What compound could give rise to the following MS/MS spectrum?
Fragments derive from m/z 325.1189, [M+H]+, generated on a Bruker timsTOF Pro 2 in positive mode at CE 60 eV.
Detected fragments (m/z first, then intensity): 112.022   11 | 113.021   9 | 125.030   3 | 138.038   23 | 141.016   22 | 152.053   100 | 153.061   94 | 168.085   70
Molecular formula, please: C16H18F2N2OS. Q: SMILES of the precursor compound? CC(C)(C)c1csc(CCNC(=O)c2c(F)cccc2F)n1.
